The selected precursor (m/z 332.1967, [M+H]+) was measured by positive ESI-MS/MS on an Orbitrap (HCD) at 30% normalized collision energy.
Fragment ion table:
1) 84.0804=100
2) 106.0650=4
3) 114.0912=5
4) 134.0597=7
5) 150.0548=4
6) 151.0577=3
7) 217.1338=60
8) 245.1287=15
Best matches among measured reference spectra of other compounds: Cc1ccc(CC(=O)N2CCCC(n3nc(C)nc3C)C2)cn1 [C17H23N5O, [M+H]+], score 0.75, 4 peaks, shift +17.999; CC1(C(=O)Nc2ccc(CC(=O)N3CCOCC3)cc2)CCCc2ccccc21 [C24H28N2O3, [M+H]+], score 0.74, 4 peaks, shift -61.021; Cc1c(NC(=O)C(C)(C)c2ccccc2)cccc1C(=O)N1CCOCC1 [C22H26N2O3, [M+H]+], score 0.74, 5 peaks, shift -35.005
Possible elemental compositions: C16H27F2N3S (+0.1 ppm), C18H25N3O3 (-0.5 ppm), C10H27ClFN7O2 (-1.4 ppm), C15H26FN3O4 (-4.0 ppm); 14 CHNOPSFCl formulas within 5 ppm
Which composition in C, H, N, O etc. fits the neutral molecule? C18H25N3O3
Inferred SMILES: CC(C(=O)N1CCCCC1C(=O)N1CCOCC1)c1cccnc1
